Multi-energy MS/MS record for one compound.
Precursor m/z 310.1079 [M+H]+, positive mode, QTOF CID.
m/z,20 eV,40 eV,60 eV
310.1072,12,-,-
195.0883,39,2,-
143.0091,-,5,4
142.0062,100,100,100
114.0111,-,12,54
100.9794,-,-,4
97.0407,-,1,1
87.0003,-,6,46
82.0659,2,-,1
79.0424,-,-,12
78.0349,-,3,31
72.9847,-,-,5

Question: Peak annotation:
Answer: 195.0883 C8H11N4O2+; 142.0062 C6H5ClNO+; 114.0111 C5H5ClN+; 79.0424 C5H5N+; 78.0349 C5H4N+
Question: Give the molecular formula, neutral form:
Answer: C13H16ClN5O2
Question: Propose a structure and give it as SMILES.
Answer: Cn1cc(Cl)cc1C(=O)N1CCC(O)(Cn2ccnn2)C1
